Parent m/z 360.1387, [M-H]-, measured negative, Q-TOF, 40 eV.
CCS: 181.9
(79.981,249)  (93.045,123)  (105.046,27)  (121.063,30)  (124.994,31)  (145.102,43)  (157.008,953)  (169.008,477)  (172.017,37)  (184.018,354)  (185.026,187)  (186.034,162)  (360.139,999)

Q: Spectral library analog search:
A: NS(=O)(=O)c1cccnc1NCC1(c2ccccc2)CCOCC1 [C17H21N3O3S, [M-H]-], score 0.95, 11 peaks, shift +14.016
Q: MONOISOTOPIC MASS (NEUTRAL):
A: 361.1460
Q: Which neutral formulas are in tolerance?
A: C18H23N3O3S (-0.1 ppm), C11H23N9OS2 (-2.0 ppm), C14H26ClF2NO5 (-2.2 ppm), C11H17F6N7 (+2.8 ppm); 75 CHNOPSFCl formulas within 10 ppm
Q: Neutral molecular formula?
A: C18H23N3O3S
Q: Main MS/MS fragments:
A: 184.018 C6H6N3O2S-; 169.008 C6H5N2O2S-; 157.008 C5H5N2O2S-
Q: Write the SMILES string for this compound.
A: Cc1ccccc1C1(CNc2ncccc2S(N)(=O)=O)CCOCC1
